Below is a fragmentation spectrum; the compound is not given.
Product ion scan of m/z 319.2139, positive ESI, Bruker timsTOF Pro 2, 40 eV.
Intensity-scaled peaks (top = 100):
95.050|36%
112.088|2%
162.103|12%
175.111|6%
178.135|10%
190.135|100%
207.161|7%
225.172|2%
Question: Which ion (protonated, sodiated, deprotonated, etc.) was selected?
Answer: [M+H]+
Question: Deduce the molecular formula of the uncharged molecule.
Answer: C17H26N4O2
Question: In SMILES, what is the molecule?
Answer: CC(C)c1nnc(C2CC(O)C(CNC(=O)C=C3CCC3)C2)[nH]1
